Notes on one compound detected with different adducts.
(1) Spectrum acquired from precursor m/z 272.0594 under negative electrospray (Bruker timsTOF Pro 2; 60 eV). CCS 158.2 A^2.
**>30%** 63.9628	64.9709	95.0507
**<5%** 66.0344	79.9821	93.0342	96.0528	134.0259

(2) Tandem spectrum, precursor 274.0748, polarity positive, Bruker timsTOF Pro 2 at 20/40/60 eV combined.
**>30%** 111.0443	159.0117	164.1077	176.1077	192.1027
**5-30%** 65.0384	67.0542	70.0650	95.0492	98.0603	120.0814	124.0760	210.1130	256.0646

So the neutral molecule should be 273.0667 from 272.0594 as [M-H]-; 273.0675 from 274.0748 as [M+H]+.
1. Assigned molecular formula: C11H15NO5S
2. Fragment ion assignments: from the [M-H]- precursor, 95.0507 C6H7O-; 93.0342 C6H5O-; 64.9709 HO2S-; 63.9628 O2S-
3. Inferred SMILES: Cc1cc(S(=O)(=O)N2CCC(C(=O)O)C2)c(C)o1
